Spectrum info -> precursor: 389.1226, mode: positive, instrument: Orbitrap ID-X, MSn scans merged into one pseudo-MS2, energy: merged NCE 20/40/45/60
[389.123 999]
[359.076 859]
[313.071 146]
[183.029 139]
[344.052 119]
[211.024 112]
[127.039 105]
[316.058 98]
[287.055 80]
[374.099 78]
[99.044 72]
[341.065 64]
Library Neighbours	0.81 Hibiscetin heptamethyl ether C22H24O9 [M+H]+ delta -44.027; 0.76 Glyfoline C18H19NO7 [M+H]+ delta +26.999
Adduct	[M+H]+
Neutral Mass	388.1158
Formula	C20H20O8
Fragments	374.099 C19H18O8+; 359.076 C18H15O8+; 313.071 C17H13O6+
Class	Phenylpropanoids and polyketides > Flavonoids
Np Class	Shikimates and Phenylpropanoids; Flavonoids; Flavones
Groups	phenol, methoxy, benzene ring
Smiles	Oc1cc(-c2cc(=O)c3c(OC)c(OC)c(OC)c(OC)c3o2)ccc1OC
Name	3'-Demethylnobiletin
Main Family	Rutaceae
